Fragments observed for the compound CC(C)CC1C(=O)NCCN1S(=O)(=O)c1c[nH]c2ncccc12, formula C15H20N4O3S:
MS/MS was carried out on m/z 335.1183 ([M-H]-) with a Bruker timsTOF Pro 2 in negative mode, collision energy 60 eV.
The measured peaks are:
115.0297:41 116.0374:100 132.0326:17
CCS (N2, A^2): 184.1
